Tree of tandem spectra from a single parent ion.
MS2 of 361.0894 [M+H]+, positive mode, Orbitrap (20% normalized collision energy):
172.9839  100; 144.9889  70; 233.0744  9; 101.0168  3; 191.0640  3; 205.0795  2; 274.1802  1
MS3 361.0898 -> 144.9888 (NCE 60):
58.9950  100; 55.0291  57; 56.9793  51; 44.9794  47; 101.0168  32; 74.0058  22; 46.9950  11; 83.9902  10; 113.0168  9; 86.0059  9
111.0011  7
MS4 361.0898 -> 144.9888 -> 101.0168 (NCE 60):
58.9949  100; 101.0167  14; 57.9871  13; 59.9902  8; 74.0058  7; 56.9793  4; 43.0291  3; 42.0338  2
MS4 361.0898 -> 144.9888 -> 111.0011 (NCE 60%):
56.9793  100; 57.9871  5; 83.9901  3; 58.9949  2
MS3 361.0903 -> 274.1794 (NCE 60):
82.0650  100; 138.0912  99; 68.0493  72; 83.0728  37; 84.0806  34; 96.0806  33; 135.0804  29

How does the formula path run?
C15H17N6OS2+ -(C11H12N4O)-> C4H5N2S2+ -(CS)-> C3H5N2S+
C15H17N6OS2+ -(C11H12N4O)-> C4H5N2S2+ -(H2S)-> C4H3N2S+
FORMULA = C15H16N6OS2
CLASS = Azoles / Tetrazoles
NAME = 2-[(1-Mesityl-1H-tetraazol-5-yl)sulfanyl]-N-(1,3-thiazol-2-yl)acetamide
SMILES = Cc1cc(C)c(-n2nnnc2SCC(=O)Nc2nccs2)c(C)c1
